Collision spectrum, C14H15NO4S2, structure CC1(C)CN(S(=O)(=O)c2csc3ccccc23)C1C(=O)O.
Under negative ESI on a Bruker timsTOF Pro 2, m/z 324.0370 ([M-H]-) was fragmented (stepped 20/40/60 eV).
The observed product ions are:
strong (>30%): 99.044
medium (5-30%): 324.037 296.042 133.011
weak (<5%): 280.048
